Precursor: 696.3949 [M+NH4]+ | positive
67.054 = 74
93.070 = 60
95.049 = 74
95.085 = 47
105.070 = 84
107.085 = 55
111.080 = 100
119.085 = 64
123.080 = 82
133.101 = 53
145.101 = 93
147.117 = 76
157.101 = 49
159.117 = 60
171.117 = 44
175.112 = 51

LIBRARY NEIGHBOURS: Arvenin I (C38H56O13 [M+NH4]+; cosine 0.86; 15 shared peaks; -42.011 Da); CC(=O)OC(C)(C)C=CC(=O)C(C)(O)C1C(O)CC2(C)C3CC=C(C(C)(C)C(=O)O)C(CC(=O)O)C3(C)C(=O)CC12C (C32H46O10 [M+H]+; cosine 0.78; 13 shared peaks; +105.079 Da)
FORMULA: C36H54O12
FRAGMENTS: 147.117 C11H15+; 145.101 C11H13+; 123.080 C8H11O+; 111.080 C7H11O+; 105.070 C8H9+
RDBE: 10
CLASS: Steroidal glycosides
NP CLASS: Terpenoids > Triterpenoids > Cucurbitane triterpenoids
NAME: arvenin III
SMILES: CC(C)(O)C=CC(=O)C(C)(O)C1C(O)CC2(C)C3CC=C4C(CC(OC5OC(CO)C(O)C(O)C5O)C(=O)C4(C)C)C3(C)C(=O)CC12C
INSTRUMENT: Orbitrap ID-X
COLLISION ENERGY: 60% (normalized)
